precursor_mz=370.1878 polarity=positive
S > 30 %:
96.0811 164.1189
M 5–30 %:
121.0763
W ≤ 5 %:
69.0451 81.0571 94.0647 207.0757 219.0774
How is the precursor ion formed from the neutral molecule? [M+H]+
Molecular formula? C19H23N5O3
Fragment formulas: 164.1189 C9H14N3+; 121.0763 C7H9N2+; 96.0811 C6H10N+
Top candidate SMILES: COc1cc2nc(CN3CCC(c4ncc[nH]4)CC3)[nH]c(=O)c2cc1OC
Instrument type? Bruker timsTOF Pro 2
Which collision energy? 40 eV
CCS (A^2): 190.4
